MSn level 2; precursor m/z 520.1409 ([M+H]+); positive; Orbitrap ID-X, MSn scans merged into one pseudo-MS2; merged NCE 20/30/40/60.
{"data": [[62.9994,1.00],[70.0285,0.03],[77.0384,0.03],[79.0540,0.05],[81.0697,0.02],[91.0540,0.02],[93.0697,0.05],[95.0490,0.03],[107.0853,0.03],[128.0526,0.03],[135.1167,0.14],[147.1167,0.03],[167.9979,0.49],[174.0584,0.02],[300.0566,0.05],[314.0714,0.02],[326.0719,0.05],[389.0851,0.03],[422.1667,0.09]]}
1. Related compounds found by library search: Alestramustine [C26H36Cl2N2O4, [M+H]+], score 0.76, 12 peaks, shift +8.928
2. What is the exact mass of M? 519.1344
3. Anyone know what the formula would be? C23H32Cl2NO6P
4. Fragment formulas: 167.9979 C5H8Cl2NO+; 135.1167 C10H15+; 62.9994 CH4OP+
5. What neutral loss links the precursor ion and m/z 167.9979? C18H25O5P
6. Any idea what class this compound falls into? Lipids and lipid-like molecules > Steroids and steroid derivatives > Estrane steroids
7. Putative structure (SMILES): CC12CCC3c4ccc(OC(=O)N(CCCl)CCCl)cc4CCC3C1CCC2OP(=O)(O)O
8. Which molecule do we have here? Estramustine phosphate
